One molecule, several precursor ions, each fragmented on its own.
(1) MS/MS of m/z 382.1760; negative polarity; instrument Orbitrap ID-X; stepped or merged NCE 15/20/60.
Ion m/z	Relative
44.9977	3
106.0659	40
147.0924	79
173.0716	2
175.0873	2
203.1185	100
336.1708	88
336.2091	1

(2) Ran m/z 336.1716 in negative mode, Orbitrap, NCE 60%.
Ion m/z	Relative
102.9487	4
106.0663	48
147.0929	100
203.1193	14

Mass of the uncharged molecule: 337.1778 from 382.1760 as [M+HCOO]-; 337.1789 from 336.1716 as [M-H]-.
{"formula": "C20H23N3O2", "fragments": "from the [M-H]- precursor, 203.1193 C12H15N2O-; 147.0929 C9H11N2-; 106.0663 C7H8N-", "smiles": "O=C(CC)N1CCCc2ccc(NC(=O)Nc3cccc(C)c3)cc21"}
